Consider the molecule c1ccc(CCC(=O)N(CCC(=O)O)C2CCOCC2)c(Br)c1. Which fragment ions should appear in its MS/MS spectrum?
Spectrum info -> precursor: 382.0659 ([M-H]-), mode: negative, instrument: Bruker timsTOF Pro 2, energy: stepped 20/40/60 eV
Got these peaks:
+++ 30-100% | 172.0977 [C8H14NO3-]
++ 5-30% | 382.0665 [C17H21BrNO4-], 78.9195 [Br-], 310.0456 [C14H17BrNO2-]
